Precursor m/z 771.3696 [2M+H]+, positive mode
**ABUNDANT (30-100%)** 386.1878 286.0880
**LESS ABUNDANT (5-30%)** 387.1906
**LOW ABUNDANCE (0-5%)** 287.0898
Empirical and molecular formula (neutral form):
C21H24FN3O3
Annotate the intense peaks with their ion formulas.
386.1878 C21H25FN3O3+
Connectivity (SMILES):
C(=O)(c1ccc(CNC(=O)COc2ccc(F)cc2)cc1)N1CCN(C)CC1
MS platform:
Bruker timsTOF Pro 2
Which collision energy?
20/40/60 eV combined
CCS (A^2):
275.2
